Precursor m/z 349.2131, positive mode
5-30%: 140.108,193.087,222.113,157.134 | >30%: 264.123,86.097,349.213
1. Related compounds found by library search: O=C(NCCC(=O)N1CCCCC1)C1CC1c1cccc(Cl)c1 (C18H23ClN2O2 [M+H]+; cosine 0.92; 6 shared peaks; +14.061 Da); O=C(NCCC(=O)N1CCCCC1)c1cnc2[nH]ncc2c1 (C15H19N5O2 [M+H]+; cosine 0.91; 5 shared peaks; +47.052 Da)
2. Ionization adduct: [M+H]+
3. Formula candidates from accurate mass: C19H28N2O4 (+2.6 ppm), C13H29N6O3P (+5.6 ppm), C18H31F2O2P (+8.2 ppm); 31 CHNOPSFCl formulas within 10 ppm
4. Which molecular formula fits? C19H28N2O4
5. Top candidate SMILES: O(C)c1cc(C)ccc1OCCC(=O)NCCC(=O)N1CCCCC1
6. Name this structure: 3-(2-methoxy-4-methylphenoxy)-N-[3-oxo-3-(piperidin-1-yl)propyl]propanamide
7. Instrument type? Bruker timsTOF Pro 2
8. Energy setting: 20 eV
9. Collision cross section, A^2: 188.9
